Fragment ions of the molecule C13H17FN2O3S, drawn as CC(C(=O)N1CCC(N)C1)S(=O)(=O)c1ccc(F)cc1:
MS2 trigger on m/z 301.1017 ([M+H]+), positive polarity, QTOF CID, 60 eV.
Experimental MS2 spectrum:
tall [above 30% of base peak]: [95.030 [C6H4F+] / 85.077 [C4H9N2+]]
medium [5-30%]: [115.002 [C5H4FS+] / 103.054 / 75.023 [C6H3+] / 74.016 / 70.066 [C4H8N+] / 68.050 [C4H6N+]]
